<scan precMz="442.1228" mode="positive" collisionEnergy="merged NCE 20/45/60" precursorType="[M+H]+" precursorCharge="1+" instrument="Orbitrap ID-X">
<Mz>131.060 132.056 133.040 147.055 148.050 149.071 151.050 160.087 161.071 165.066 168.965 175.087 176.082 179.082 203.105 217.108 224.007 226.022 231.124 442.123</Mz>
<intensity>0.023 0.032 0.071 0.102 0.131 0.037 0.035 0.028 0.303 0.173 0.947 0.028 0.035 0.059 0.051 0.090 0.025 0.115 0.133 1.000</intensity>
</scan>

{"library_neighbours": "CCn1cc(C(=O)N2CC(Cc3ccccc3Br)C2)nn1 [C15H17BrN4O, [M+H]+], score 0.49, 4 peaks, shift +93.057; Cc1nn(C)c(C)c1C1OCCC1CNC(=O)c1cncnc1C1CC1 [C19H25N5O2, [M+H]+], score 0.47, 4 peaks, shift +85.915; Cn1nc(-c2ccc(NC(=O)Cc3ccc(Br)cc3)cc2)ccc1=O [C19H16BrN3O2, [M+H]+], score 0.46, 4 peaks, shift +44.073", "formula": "C21H24BrN5O", "fragments": "231.124 C12H15N4O+; 226.022 C10H13BrN+; 217.108 C11H13N4O+; 168.965 C7H6Br+; 148.050 C7H6N3O+", "groups": "tertiary amine, benzene ring, pyridine, aryl bromide", "smiles": "CCc1noc(-c2cccnc2N2CCCN(Cc3ccc(Br)cc3)CC2)n1", "name": "1-[(4-BROMOPHENYL)METHYL]-4-[3-(3-ETHYL-1,2,4-OXADIAZOL-5-YL)PYRIDIN-2-YL]-1,4-DIAZEPANE"}
